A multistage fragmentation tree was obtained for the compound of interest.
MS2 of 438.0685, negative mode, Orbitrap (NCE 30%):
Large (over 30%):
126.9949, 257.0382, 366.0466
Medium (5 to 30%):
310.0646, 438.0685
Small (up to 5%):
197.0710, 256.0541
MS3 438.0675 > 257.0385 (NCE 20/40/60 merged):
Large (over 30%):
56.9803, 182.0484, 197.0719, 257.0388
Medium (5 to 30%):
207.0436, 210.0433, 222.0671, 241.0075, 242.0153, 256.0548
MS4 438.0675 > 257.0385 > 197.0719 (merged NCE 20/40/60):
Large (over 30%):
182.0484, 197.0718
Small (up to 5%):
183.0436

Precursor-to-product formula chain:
C22H17ClN3O3S- -(C9H8ClNO)-> C13H9N2O2S- -(COS)-> C12H9N2O-
Which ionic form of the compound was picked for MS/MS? [M-H]-
Elemental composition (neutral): C22H18ClN3O3S
2D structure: CC(Oc1cccc(Cl)c1)C(=O)Nc1ccc2c(c1)Sc1ncccc1C(=O)N2C
Compound: 2-(3-chlorophenoxy)-N-(6-methyl-5-oxo-5,6-dihydropyrido[2,3-b][1,5]benzothiazepin-9-yl)propanamide
